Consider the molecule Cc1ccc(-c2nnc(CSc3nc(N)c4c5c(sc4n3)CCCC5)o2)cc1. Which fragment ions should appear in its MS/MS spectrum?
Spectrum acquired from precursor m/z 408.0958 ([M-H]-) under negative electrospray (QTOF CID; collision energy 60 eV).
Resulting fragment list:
High (> 30 %): 202.045 [C10H8N3S-], 174.013 [C8H4N3S-]. Mid (5–30 %): 176.041 [C9H8N2S-], 248.032 [C11H10N3S2-], 150.038. Low (≤ 5 %): 142.041, 200.030, 246.016, 247.024, 149.031.
Collision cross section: 200.3
